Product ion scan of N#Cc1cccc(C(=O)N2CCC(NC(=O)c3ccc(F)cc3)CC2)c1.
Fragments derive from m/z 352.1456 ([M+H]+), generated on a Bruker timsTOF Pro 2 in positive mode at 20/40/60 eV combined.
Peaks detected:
Major [>30%]	95.0298 [C6H4F+],123.0250 [C7H4FO+]
Moderate [5-30%]	102.0345,130.0297,352.1461 [C20H19FN3O2+]
Minor [<5%]	75.0232 [C6H3+],191.0821,213.1027 [C13H13N2O+],260.1392
